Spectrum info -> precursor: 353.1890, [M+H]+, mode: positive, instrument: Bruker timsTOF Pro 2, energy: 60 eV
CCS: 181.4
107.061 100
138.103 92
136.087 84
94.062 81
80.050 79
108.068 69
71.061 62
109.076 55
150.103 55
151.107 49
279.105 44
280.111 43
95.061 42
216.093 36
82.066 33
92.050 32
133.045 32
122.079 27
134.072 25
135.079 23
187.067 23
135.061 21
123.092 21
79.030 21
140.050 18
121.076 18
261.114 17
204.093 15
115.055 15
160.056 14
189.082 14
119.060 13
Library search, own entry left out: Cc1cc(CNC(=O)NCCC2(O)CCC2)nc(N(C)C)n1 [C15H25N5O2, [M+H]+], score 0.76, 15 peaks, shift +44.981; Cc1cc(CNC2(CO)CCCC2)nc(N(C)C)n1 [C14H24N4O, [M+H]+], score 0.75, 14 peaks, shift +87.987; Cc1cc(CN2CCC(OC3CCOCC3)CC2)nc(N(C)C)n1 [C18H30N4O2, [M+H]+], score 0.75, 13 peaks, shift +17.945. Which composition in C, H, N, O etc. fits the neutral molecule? C19H21FN6. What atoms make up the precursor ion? C19H22FN6+. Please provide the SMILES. Cc1cc(CNc2ncc(C)c(-c3ccccc3F)n2)nc(N(C)C)n1.
